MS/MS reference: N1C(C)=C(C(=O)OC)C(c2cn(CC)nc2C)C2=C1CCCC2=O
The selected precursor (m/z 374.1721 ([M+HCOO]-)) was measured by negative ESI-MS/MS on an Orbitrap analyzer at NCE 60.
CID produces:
- 218.0811 (93%) [C12H12NO3-]
- 203.0577 (31%) [C11H9NO3-]
- 191.0577 (7%) [C10H9NO3-]
- 174.0551 (5%) [C10H8NO2-]
- 160.0758 (11%) [C10H10NO-]
- 159.0680 (41%) [C10H9NO-]
- 158.0601 (17%) [C10H8NO-]
- 153.0659 (5%)
- 109.0764 (25%) [C6H9N2-]
- 81.0451 (100%) [C4H5N2-]
- 68.0499 (7%) [C4H6N-]
- 44.9976 (6%) [CHO2-]
